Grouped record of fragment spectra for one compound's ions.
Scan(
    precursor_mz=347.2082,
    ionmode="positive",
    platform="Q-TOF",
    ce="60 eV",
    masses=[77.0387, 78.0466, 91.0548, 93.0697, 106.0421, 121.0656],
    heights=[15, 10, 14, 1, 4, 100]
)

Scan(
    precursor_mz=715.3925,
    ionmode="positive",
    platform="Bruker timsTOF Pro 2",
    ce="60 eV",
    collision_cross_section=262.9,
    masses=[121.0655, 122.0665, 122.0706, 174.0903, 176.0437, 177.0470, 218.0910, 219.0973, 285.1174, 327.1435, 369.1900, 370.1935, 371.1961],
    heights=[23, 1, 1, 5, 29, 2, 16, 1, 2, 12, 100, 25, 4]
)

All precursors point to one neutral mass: 346.2009 from 347.2082 as [M+H]+; 346.2016 from 715.3925 as [2M+Na]+.
Suggest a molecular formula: C18H26N4O3. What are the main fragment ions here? from the [2M+Na]+ precursor, 369.1900 C18H26N4NaO3+; 327.1435 C15H20N4NaO3+; 218.0910 C9H13N3NaO2+; 176.0437 C6H7N3NaO2+; 121.0655 C8H9O+. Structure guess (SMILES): COc1ccc(CN(C)C(=O)NCCCc2nc(C(C)C)no2)cc1.
